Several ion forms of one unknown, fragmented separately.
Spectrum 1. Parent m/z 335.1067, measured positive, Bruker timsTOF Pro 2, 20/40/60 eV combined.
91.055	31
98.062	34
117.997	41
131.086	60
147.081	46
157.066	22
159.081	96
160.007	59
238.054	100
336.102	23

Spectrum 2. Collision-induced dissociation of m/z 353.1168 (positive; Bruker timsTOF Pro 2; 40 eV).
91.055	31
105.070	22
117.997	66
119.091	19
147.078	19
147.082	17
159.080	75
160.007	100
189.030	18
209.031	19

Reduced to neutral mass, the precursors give 352.1100 from 335.1067 as [M+H-H2O]+, 352.1095 from 353.1168 as [M+H]+.
Question: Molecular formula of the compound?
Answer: C16H20N2O5S
Question: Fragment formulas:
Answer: from the [M+H-H2O]+ precursor, 238.054 C11H12NO3S+, 160.007 C5H6NO3S+, 159.081 C11H11O+, 147.081 C10H11O+, 131.086 C10H11+
Question: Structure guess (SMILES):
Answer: Cc1ccc(CC(CNS(=O)(=O)c2c(C)noc2C)C(=O)O)cc1
